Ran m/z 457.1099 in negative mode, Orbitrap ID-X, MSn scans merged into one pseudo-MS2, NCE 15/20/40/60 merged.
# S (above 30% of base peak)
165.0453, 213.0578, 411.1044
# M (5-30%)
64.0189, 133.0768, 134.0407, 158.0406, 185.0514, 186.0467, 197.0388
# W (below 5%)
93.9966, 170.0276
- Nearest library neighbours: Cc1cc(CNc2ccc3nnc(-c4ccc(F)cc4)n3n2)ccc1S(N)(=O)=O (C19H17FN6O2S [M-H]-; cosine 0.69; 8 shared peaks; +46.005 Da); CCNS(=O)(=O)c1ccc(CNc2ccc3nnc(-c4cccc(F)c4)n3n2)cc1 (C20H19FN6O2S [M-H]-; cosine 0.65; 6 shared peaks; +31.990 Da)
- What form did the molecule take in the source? [M+HCOO]-
- Uncharged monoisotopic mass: 412.1118
- Formula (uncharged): C19H17FN6O2S
- Calculated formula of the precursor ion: C20H18FN6O4S-
- Determine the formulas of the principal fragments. 411.1044 C19H16FN6O2S-, 197.0388 C8H9N2O2S-, 93.9966 CH4NO2S-
- Candidate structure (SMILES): CNS(=O)(=O)c1ccc(CNc2ccc3nnc(-c4ccccc4F)n3n2)cc1
